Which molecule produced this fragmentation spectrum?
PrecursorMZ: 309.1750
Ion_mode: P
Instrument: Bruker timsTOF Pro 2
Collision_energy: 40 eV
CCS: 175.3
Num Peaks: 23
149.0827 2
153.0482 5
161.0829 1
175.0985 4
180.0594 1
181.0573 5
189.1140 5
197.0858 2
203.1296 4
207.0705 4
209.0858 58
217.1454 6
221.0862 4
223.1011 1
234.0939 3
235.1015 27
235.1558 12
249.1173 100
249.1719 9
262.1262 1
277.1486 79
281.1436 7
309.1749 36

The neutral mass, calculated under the [M+H]+ assumption, is 309.1750 - 1.0073 = 308.1677 Da.
Candidates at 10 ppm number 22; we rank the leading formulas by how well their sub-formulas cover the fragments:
C15H24N4OS +2.1 ppm, 98%
C16H30Cl2O +1.1 ppm, 84%
C15H30ClO2P +1.7 ppm, 84%
C14H26ClFN2O2 +3.4 ppm, 83%
The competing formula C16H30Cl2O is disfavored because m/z 235.1558, explained by C15H24N4OS as C12H19N4O+, is not a subformula ion of it.
The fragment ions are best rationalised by C15H24N4OS (delta +2.1 ppm, RDBE 6).
Key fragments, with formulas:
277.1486 C14H21N4S+, loss of methanol (CH4O)
249.1173 C12H17N4S+, loss of C3H8O
235.1558 C12H19N4O+, loss of C3H6S
235.1015 C11H15N4S+, loss of C4H10O
209.0858 C9H13N4S+, loss of C6H12O
It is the C15H24N4OS compound drawn as O(C)C1CN(c2cc(N3CCSCC3)ncn2)CCC1C.
